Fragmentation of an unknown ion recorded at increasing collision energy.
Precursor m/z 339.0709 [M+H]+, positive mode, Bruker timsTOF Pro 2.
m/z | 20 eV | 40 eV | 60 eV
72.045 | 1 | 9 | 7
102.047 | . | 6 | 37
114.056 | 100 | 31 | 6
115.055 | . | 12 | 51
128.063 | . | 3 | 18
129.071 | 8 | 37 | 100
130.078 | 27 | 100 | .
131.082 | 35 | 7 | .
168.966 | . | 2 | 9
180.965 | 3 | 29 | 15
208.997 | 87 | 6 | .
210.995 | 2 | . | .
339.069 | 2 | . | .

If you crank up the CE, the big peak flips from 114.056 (C5H8NO2+) to 129.071 (C10H9+).
Identify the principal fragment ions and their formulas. 208.997 C10H10Br+; 180.965 C8H6Br+; 131.082 C5H11N2O2+; 130.078 C10H10+; 129.071 C10H9+; 128.063 C10H8+; 114.056 C5H8NO2+
Anyone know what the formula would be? C15H19BrN2O2
Top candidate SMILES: CC(=O)NCCC(=O)NC1(c2cccc(Br)c2)CCC1
Compound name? N-[1-(3-bromophenyl)cyclobutyl]-3-acetamidopropanamide
